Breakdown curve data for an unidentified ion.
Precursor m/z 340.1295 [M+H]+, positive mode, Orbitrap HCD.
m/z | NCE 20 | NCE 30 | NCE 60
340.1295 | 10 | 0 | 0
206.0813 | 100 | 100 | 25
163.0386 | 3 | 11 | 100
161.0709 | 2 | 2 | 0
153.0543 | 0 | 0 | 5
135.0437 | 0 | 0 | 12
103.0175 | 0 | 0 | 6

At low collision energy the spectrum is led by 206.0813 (C11H12NO3+); at high energy, 163.0386 (C9H7O3+) takes over.
FORMULA	C18H17N3O4
SMILES	o1cccc1-c1cnn(CCNC(=O)c2ccc(C(=O)OC)cc2)c1
